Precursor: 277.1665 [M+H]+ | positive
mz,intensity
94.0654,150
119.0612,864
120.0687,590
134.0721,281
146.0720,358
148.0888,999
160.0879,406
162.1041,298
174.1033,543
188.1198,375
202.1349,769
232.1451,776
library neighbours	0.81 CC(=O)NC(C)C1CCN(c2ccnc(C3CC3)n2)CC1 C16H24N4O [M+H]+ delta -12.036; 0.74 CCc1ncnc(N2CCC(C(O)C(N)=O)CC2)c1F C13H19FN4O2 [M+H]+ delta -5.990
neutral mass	276.1586
formula	C14H20N4O2
smiles	NC(=O)C(O)C1CCN(c2ccnc(C3CC3)n2)CC1
instrument	Bruker timsTOF Pro 2
collision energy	60 eV
ccs	167.7
